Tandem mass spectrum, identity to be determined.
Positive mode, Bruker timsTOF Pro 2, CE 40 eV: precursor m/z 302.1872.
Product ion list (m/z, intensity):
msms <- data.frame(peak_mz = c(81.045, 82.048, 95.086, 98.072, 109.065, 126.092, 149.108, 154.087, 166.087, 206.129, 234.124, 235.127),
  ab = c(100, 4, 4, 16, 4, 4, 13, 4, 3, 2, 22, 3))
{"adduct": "[M+H]+", "neutral_mass": "301.1790", "precursor_ion": "C17H24N3O2+", "fragments": "234.124 C12H16N3O2+, 149.108 C9H13N2+, 126.092 C7H12NO+, 109.065 C7H9O+, 81.045 C4H5N2+", "formula": "C17H23N3O2", "rdbe": "8", "groups": "imide, pyrazole", "smiles": "O=C1CC2(CCCC2)C(=O)N1Cc1ccn(C2CCCC2)n1"}
